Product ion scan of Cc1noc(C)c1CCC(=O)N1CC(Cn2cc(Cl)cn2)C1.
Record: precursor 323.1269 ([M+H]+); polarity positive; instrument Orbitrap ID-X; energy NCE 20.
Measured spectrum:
**S >30%** 323.127 [C15H20ClN4O2+]
**M 5-30%** 173.048,221.129 [C12H17N2O2+]
**W <5%** 152.071 [C8H10NO2+],110.060 [C6H8NO+],155.037 [C7H8ClN2+]
